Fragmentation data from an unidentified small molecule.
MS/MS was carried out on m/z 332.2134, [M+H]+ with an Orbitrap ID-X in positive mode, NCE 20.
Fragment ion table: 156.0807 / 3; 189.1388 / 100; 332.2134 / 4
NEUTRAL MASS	331.2048
PRECURSOR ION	C22H26N3+
FRAGMENTS	189.1388 C12H17N2+, 156.0807 C11H10N+
FORMULA	C22H25N3
RDBE	12
CLASS	Organoheterocyclic compounds > Diazinanes > Piperazines
GROUPS	tertiary amine; aniline nitrogen; benzene ring; pyridine; piperazine
SMILES	Cc1cccc(N2CCN(CCc3ccc4ccccc4n3)CC2)c1
NAME	Centhaquine
